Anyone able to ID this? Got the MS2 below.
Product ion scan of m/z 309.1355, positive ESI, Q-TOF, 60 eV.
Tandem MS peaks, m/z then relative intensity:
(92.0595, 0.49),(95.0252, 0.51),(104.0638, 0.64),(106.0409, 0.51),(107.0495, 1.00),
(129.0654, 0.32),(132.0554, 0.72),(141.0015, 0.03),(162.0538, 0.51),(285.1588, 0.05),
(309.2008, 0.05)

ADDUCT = [M+H]+
FORMULA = C17H16N4O2
SMILES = Oc1ccc(C(Cc2nc(-c3cnccn3)no2)C2CC2)cc1
